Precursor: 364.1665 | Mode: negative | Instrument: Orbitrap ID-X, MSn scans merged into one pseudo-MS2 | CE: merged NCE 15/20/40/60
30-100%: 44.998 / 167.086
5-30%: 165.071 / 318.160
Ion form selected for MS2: [M+HCOO]-. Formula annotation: C20H21N3O. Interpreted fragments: 318.160 C20H20N3O-; 167.086 C13H11-; 165.071 C13H9-. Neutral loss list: CH2O2 (formic acid from the adduct) to 318.160. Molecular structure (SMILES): O=C(NCCCn1ccnc1)C(c1ccccc1)c1ccccc1.
